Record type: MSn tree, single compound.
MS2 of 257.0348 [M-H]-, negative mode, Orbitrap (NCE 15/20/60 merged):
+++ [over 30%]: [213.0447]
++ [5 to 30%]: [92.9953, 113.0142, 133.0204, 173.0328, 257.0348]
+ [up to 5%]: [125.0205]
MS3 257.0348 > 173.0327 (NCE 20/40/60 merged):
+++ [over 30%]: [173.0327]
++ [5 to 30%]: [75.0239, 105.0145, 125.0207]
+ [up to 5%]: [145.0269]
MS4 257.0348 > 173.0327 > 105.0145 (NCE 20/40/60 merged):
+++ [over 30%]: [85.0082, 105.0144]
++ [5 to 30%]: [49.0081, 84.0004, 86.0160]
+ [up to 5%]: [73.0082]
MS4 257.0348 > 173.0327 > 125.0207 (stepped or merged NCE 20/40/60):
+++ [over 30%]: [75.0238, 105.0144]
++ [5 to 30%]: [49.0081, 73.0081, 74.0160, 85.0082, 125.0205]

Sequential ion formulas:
C8H6F5N2O2- -(CH2F2O2)-> C7H4F3N2- -(FHN2)-> C7H3F2-
Formula: C8H7F5N2O2
Smiles: CCn1nc(C(F)(F)F)c(C(=O)O)c1C(F)F
